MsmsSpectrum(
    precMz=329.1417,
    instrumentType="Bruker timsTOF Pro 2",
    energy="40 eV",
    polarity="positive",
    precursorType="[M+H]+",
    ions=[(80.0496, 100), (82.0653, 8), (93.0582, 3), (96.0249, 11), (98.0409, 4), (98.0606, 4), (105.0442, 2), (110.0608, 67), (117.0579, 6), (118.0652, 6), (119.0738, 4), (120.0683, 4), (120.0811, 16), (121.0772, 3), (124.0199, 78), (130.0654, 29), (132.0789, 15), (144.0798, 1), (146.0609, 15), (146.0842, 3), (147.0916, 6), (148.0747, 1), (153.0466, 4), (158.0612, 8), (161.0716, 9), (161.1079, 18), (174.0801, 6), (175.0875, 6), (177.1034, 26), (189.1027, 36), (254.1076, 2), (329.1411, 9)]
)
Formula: C17H17FN4O2
Smiles: CN1C(=O)CC(CNC(=O)c2ccncc2F)C1c1ccncc1
